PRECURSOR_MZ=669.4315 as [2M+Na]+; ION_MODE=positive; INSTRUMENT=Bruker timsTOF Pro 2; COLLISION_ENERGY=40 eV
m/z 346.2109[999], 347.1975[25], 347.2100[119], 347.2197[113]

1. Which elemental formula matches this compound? C17H29N3O3
